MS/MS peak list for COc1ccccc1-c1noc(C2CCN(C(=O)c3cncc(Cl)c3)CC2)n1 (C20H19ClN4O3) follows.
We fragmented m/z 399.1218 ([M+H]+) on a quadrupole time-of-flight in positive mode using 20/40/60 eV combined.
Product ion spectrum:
+++ [> 30 %]: 111.9952 [C5H3ClN+] / 139.9901 [C6H3ClNO+] / 223.0637 [C11H12ClN2O+] / 251.0586 | ++ [5–30 %]: 169.0166 [C7H6ClN2O+] / 399.1220 [C20H20ClN4O3+] | + [≤ 5 %]: 76.0188 [C5H2N+] / 142.0054 [C6H5ClNO+] / 149.0714 [C8H9N2O+]
